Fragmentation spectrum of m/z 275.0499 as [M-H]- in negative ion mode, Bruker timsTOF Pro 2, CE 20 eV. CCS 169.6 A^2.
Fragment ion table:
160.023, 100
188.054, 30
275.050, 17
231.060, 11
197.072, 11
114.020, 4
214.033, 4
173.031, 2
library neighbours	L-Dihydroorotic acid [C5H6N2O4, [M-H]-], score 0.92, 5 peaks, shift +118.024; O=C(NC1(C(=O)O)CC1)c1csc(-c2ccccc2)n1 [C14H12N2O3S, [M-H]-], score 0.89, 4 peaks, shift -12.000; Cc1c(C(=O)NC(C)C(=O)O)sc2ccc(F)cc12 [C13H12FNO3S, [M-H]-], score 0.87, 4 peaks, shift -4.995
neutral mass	276.0569
candidate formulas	C13H12N2O3S (+1.1 ppm), C8H15F3N2OS2 (-2.2 ppm), C10H10F6O2 (-4.8 ppm), C14H13O4P (+7.4 ppm), C13H12F4S (-8.7 ppm); 50 CHNOPSFCl formulas within 10 ppm
formula	C13H12N2O3S
precursor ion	C13H11N2O3S-
fragments	231.060 C12H11N2OS-, 160.023 C9H6NS-, 114.020 C4H4NO3-
groups	carboxylic acid, amide, pyridine, thiophene
smiles	CC(NC(=O)c1ccc(-c2cccnc2)s1)C(=O)O
name	(2R)-2-{[5-(pyridin-3-yl)thiophen-2-yl]formamido}propanoic acid
